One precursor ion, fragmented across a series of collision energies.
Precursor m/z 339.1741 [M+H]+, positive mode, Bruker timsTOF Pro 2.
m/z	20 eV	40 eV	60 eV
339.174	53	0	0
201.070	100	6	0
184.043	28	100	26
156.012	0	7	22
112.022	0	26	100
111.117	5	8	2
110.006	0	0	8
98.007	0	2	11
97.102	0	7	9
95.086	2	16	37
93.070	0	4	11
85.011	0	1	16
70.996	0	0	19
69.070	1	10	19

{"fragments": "184.043 C8H10NO2S+, 156.012 C6H6NO2S+, 112.022 C5H6NS+, 98.007 C4H4NS+, 95.086 C7H11+, 93.070 C7H9+, 69.070 C5H9+", "formula": "C17H26N2O3S", "smiles": "C(=O)(CC1CCCCC1C)NCc1nc(CC(=O)OCC)cs1"}
